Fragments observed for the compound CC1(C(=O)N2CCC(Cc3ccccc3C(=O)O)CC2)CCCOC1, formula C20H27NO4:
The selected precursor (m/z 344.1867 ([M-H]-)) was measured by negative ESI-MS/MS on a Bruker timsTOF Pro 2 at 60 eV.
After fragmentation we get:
**Low abundance (≤ 5 %)** 106.042 [C7H6O-] 112.077 [C6H10NO-] 117.073 [C9H9-]
**Less abundant (5–30 %)** 91.055 [C7H7-] 142.090 [C7H12NO2-]
**Abundant (> 30 %)** 143.087 [C11H11-] 145.102 [C11H13-]
CCS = 192.4
